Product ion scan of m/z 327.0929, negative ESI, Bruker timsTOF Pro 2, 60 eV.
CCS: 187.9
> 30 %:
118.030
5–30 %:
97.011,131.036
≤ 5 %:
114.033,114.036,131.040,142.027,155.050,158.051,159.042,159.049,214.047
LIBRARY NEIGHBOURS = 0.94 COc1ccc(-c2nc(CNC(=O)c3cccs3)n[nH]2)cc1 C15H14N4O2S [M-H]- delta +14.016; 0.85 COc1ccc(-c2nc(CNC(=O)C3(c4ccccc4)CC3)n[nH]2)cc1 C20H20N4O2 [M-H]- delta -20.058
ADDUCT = [M-H]-
FORMULA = C16H16N4O2S
RDBE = 11
GROUPS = amide, methoxy, benzene ring, thiophene
SMILES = COc1ccc(-c2nc(CNC(=O)c3ccc(C)s3)n[nH]2)cc1
